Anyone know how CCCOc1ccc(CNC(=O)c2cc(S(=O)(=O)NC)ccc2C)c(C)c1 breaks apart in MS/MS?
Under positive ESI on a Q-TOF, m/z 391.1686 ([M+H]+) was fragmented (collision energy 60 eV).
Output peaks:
| m/z | rel. int. |
|---|---|
| 121.065 | 100 |
| 120.082 | 4 |
| 91.055 | 6 |
| 77.039 | 22 |
CCS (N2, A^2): 206.9
